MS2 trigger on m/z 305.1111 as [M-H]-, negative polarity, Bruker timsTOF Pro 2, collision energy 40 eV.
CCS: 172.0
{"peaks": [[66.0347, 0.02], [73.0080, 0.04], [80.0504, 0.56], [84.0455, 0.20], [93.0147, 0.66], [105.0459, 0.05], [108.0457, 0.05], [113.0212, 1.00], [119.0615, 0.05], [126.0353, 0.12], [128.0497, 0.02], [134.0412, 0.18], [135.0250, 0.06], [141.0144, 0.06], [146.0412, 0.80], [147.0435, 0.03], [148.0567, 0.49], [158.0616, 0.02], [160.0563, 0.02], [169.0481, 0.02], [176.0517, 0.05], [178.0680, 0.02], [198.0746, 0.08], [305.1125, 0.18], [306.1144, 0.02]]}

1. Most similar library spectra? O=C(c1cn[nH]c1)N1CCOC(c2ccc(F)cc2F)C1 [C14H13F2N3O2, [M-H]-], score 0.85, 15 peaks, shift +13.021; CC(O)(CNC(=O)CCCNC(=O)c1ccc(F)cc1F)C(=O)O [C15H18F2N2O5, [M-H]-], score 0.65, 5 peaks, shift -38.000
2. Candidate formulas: C11H22N4O2S2 (-0.1 ppm), C16H16F2N2O2 (+1.3 ppm), C9H21F3N4S2 (+7.9 ppm), C14H15F5N2 (+9.3 ppm); 40 CHNOPSFCl formulas within 10 ppm
3. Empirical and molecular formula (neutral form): C16H16F2N2O2
4. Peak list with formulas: 146.0412 C9H5FN-; 113.0212 C6H3F2-; 93.0147 C6H2F-
5. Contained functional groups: amide, benzene ring, morpholine, aryl fluoride
6. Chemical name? 2-(2,4-difluorophenyl)-4-(2-methyl-1H-pyrrole-3-carbonyl)morpholine
7. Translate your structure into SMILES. Cc1[nH]ccc1C(=O)N1CCOC(c2ccc(F)cc2F)C1
